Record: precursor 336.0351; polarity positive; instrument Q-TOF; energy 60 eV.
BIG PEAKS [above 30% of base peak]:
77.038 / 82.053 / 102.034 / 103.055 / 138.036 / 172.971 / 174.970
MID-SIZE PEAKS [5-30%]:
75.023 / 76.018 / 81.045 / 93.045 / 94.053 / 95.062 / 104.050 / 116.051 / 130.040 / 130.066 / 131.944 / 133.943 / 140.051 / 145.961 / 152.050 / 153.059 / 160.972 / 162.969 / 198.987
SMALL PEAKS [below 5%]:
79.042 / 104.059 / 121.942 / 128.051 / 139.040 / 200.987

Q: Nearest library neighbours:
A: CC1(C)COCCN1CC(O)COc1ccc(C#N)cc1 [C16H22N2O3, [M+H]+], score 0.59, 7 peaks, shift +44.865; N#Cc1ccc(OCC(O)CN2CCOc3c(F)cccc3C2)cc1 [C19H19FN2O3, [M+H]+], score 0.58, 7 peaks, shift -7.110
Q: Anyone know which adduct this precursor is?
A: [M+H]+
Q: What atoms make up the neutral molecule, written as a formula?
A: C14H14BrN3O2
Q: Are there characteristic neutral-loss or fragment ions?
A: 77.038 = phenyl
Q: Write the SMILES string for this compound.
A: C(O)(COc1ccc(C#N)cc1)Cn1cc(Br)c(C)n1
Q: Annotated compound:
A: 4-[3-(4-bromo-3-methyl-1H-pyrazol-1-yl)-2-hydroxypropoxy]benzonitrile
